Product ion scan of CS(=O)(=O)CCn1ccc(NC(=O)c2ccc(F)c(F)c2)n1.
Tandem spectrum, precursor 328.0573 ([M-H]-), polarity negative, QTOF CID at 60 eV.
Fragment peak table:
moderate [5-30%]: 93.016; 73.009 | major [30-100%]: 108.021; 113.021
Ion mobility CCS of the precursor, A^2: 174.3
